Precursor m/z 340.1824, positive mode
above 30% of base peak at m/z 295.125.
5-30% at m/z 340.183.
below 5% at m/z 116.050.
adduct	[M+H]+
candidate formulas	C22H26ClN (-0.7 ppm), C20H22FN3O (+1.3 ppm), C13H19F2N9 (+5.8 ppm); 31 CHNOPSFCl formulas within 10 ppm
formula	C20H22FN3O
fragments	295.125 C18H16FN2O+
smiles	c1cc(C#N)cc(CN(CCN(C)C)C(=O)Cc2cccc(F)c2)c1
name	N-[(3-cyanophenyl)methyl]-N-[2-(dimethylamino)ethyl]-2-(3-fluorophenyl)acetamide
instrument	Bruker timsTOF Pro 2
collision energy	20 eV
ccs	179.2
